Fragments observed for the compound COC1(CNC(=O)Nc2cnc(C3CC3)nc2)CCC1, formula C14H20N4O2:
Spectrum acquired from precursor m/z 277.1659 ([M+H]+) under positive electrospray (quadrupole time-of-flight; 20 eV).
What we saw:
abundant (>30%): 162.0667 / 277.1666
less abundant (5-30%): 84.0809 / 112.0510 / 116.1071 / 136.0871 / 178.0979 / 210.1245 / 245.1405
low abundance (<5%): 99.0809 / 179.0963
Ion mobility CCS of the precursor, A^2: 170.4
